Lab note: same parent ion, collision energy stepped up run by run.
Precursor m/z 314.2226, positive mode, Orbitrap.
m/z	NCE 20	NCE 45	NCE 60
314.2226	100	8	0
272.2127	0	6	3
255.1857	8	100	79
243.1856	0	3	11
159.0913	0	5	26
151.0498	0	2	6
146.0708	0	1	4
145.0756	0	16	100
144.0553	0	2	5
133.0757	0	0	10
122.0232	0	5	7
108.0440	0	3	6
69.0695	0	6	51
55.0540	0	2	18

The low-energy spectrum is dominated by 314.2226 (C19H28N3O+), the high-energy spectrum by 145.0756 (C9H9N2+).
1. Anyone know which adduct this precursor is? [M+H]+
2. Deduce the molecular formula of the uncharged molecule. C19H27N3O
3. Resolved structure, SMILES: CC(=O)NCCc1nc2ccccc2n1CCC1CCCCC1
